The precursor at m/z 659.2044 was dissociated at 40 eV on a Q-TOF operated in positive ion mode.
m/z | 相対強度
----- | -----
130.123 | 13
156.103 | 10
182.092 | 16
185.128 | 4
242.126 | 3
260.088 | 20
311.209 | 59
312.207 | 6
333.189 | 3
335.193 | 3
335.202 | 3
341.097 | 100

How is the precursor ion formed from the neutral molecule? [2M+Na]+. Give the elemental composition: C13H22N2O3S2. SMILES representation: CC(C)N(C)S(=O)(=O)N1CC(CO)C(c2ccsc2)C1.
